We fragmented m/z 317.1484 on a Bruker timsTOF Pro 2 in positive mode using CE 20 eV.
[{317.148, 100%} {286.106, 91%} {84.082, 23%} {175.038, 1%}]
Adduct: [M+H]+
Formula: C15H19F3N2O2
Fragments: 286.106 C14H15F3NO2+; 84.082 C5H10N+
Neutral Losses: CH5N (methylamine) to 286.106
Rdbe: 6
Groups: amide, secondary amine, benzene ring, piperidine, trifluoromethyl
Smiles: CNC1CCCN(C(=O)Cc2ccc(OC(F)(F)F)cc2)C1
Name: 1-[3-(methylamino)piperidin-1-yl]-2-[4-(trifluoromethoxy)phenyl]ethan-1-one
